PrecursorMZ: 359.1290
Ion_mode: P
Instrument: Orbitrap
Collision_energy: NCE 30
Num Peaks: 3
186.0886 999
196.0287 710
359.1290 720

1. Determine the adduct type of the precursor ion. [M+Na]+
2. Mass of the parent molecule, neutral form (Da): 336.1398
3. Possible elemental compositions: C16H18F2N4O2 (0.0 ppm), C18H24O4S (+0.7 ppm), C13H22ClF5N2 (+1.8 ppm), C12H25N4O3PS (+3.8 ppm), C19H25FS2 (+4.8 ppm); 30 CHNOPSFCl formulas within 5 ppm
4. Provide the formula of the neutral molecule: C16H18F2N4O2
5. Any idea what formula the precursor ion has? C16H18F2N4NaO2+
6. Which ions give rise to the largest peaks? 186.0886 C10H13NNaO+
7. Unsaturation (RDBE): 9
8. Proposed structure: CC1COc2ccccc2CN1C(=O)Nc1ccn(CC(F)F)n1
9. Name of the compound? N-[1-(2,2-difluoroethyl)-1H-pyrazol-3-yl]-3-methyl-2,3,4,5-tetrahydro-1,4-benzoxazepine-4-carboxamide
